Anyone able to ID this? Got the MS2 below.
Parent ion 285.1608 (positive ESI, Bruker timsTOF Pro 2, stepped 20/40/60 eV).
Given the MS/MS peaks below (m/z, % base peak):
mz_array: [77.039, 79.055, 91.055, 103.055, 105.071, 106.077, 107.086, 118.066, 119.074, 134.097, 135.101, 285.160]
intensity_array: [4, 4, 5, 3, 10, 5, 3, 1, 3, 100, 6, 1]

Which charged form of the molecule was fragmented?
[M+H]+
Give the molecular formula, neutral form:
C17H20N2O2
Which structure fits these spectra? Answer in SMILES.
c1(NCC(=O)Nc2ccc(OC)cc2)cc(C)cc(C)c1
